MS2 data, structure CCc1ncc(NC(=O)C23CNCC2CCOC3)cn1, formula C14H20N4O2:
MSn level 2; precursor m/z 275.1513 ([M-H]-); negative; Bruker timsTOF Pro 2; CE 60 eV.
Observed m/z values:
- Large (over 30%): 122.0727; 107.0493
- Small (up to 5%): 95.0626
Ion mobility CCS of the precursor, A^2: 168.8
